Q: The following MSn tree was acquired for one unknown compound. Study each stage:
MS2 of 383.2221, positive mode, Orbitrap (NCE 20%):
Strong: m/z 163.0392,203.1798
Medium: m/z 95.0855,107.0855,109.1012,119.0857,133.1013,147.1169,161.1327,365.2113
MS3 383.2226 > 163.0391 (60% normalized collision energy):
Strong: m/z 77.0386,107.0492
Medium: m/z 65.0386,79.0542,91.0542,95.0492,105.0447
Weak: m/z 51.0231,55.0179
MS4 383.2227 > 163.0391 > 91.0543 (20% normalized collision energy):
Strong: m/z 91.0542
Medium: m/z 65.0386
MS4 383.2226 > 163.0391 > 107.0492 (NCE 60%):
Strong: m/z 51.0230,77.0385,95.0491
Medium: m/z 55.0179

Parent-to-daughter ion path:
C24H31O4+ -(C15H24O)-> C9H7O3+ -(C2O3)-> C7H7+
C24H31O4+ -(C15H24O)-> C9H7O3+ -(C2O2)-> C7H7O+
Adduct:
[M+H]+
Give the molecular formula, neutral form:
C24H30O4
Which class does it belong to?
Coumarins and derivatives
From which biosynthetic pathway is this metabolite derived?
Shikimates and Phenylpropanoids; Coumarins; Simple coumarins
SMILES:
C=C1CCC2C(C)(C)C(O)CCC2(C)C1COc1ccc2ccc(=O)oc2c1
Proper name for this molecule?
Gummosin
Most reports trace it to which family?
Apiaceae
